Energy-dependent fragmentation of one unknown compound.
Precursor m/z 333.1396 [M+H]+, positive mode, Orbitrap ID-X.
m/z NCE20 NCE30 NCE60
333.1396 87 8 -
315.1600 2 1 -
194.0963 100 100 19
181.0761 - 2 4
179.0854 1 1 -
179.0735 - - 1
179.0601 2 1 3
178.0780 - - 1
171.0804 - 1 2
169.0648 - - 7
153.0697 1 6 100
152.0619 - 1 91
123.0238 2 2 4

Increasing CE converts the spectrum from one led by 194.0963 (C14H12N+) to one led by 153.0697 (C12H9+).
1. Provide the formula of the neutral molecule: C21H17FN2O
2. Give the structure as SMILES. c1(F)cccc(C(=O)NN=C(C)c2ccc(-c3ccccc3)cc2)c1
